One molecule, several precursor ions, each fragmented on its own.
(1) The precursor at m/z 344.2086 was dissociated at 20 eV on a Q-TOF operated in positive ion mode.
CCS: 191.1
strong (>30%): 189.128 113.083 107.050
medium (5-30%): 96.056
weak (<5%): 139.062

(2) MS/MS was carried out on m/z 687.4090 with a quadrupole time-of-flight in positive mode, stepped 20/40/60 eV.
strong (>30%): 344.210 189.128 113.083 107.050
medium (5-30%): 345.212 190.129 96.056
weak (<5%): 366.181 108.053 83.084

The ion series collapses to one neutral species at 343.2013 from 344.2086 as [M+H]+; 343.2009 from 687.4090 as [2M+H]+.
FORMULA	C18H25N5O2
FRAGMENTS	from the [M+H]+ precursor, 189.128 C13H17O+, 139.062 C5H7N4O+, 113.083 C4H9N4+, 107.050 C7H7O+, 96.056 C4H6N3+
SMILES	C1CCCCC1Oc1ccc(CNC(=O)NC(C)c2nc[nH]n2)cc1
